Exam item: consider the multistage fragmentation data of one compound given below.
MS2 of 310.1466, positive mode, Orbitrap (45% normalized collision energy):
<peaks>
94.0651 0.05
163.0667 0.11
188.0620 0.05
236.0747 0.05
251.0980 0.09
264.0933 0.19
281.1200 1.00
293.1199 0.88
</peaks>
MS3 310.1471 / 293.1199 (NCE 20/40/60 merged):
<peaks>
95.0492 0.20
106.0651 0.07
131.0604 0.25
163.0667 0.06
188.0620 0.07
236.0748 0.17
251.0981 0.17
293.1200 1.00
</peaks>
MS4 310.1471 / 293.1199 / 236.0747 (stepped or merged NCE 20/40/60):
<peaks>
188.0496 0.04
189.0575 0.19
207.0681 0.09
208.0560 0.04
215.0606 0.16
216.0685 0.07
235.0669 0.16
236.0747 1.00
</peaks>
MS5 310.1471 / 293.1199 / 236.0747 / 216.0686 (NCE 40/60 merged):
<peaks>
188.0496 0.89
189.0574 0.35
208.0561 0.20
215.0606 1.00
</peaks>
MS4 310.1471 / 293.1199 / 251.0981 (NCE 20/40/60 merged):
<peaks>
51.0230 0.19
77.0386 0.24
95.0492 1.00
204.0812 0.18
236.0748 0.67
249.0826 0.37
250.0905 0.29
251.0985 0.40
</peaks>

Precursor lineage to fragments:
C17H17FN5+, minus H3N gives C17H14FN4+, minus CH2N2 gives C16H12FN2+
Question: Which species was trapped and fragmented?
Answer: [M+H]+
Question: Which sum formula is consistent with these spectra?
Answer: C17H16FN5
Question: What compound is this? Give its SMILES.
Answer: Fc1cnc(Nc2ccc(CN)cc2)nc1Nc1ccccc1
